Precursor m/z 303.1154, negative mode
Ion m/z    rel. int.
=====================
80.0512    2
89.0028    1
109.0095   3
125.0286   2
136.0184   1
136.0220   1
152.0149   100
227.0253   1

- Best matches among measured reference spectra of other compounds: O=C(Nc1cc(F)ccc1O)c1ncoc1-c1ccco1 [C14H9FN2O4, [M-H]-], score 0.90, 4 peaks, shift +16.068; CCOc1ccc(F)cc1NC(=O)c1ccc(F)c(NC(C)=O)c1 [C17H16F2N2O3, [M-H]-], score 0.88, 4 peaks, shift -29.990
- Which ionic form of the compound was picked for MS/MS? [M-H]-
- Formulas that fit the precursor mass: C16H17FN2O3 (+1.2 ppm), C8H22ClFN6OS (-7.1 ppm), C24H16 (-8.3 ppm); 45 CHNOPSFCl formulas within 10 ppm
- What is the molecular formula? C16H17FN2O3
- Structural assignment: CC(C)Oc1cc(F)ccc1NC(=O)c1ccn(C)c(=O)c1
- Instrument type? Bruker timsTOF Pro 2
- Which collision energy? 60 eV
- CCS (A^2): 172.2
